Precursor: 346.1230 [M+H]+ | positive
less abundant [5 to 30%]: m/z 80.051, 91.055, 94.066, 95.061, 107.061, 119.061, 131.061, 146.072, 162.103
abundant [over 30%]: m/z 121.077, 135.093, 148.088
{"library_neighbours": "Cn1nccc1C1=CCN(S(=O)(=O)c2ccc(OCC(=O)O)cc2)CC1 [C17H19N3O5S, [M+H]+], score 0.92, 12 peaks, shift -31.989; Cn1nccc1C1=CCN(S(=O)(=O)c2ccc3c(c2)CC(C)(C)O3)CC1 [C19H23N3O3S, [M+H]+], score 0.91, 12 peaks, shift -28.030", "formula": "C17H19N3O3S", "precursor_ion": "C17H20N3O3S+", "smiles": "C1Cc2cccc(S(=O)(=O)N3CC=C(c4ccnn4C)CC3)c2O1", "name": "1-(2,3-dihydro-1-benzofuran-7-sulfonyl)-4-(1-methyl-1H-pyrazol-5-yl)-1,2,3,6-tetrahydropyridine", "instrument": "Bruker timsTOF Pro 2", "collision_energy": "60 eV", "ccs": "183.5"}
